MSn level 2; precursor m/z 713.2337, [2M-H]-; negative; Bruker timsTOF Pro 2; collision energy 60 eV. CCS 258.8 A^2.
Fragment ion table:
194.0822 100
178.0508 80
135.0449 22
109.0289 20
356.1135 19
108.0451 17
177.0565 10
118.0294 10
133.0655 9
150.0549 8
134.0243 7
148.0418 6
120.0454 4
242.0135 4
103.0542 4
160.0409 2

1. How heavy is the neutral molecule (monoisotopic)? 357.1212
2. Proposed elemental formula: C19H19NO6
3. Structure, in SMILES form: COc1cccc(C(CC(=O)O)NC(=O)C2COc3ccccc3O2)c1
4. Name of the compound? 3-[(2,3-dihydro-1,4-benzodioxin-2-yl)formamido]-3-(3-methoxyphenyl)propanoic acid
